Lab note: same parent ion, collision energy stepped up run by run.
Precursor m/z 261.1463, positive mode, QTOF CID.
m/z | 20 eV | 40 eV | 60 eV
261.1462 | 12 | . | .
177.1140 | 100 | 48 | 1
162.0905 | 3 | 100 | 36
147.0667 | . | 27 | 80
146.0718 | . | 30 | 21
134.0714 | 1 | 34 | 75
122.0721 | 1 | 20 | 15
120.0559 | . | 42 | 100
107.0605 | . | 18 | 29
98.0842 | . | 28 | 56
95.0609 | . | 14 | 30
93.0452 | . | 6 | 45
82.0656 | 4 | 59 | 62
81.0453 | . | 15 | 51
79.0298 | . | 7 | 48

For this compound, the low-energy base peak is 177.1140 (C9H13N4+) and the high-energy base peak is 120.0559 (C6H6N3+).
ADDUCT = [M+H]+
FRAGMENTS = 177.1140 C9H13N4+; 147.0667 C7H7N4+; 146.0718 C8H8N3+; 134.0714 C7H8N3+; 122.0721 C6H8N3+; 120.0559 C6H6N3+; 107.0605 C6H7N2+; 98.0842 C5H10N2+
FORMULA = C12H16N6O
SMILES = Cc1noc(C2CN(c3cnccn3)CCN2C)n1
NAME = 2-[4-methyl-3-(3-methyl-1,2,4-oxadiazol-5-yl)piperazin-1-yl]pyrazine
